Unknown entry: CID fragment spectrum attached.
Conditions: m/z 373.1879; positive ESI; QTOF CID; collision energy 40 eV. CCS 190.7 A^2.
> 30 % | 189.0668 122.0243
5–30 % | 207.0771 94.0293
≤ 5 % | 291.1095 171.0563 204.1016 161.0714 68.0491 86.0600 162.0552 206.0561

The [M+H]+ assignment implies a neutral mass of 373.1879 - 1.0073 = 372.1806 Da.
Accurate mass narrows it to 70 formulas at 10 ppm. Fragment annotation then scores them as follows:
C16H25FN4O5 -0.7 ppm, 100%
C17H29N2O5P -2.1 ppm, 100%
C19H24N4O4 +2.3 ppm, 100%
C13H25N8O3P +5.1 ppm, 100%
Candidate C19H24N4O4 preferred (+2.3 ppm, RDBE 10); candidates such as C16H25FN4O5 achieve the same coverage only with more heteroatom kinds.
Peak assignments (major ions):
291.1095 C13H15N4O4+, loss of C6H10
207.0771 C10H11N2O3+, loss of C9H14N2O
189.0668 C10H9N2O2+, loss of C9H16N2O2
122.0243 C6H4NO2+, loss of C13H21N3O2
94.0293 C5H4NO+, loss of C14H21N3O3
Observed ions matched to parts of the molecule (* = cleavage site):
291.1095 *Oc1cc(C(=O)N2CC(O)CC2c2nnc(C)o2)ccn1
207.0771 *Oc1cc(C(=O)N2CC(O)CC2*)ccn1
189.0668 *c1cc(C(=O)N2CC(O)CC2*)ccn1
122.0243 *Oc1cc(C(*)=O)ccn1
What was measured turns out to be Cc1nnc(C2CC(O)CN2C(=O)c2ccnc(OC3CCCCC3)c2)o1, i.e. C19H24N4O4.
